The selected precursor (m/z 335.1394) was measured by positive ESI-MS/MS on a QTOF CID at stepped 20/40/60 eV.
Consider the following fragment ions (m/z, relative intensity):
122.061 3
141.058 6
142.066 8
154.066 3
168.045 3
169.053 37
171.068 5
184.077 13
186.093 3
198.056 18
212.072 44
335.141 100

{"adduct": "[M+H]+", "formula": "C20H18N2O3", "smiles": "COc1ccc(C(=O)Nc2ccc(O)c(C)c2)cc1-c1ccccn1"}
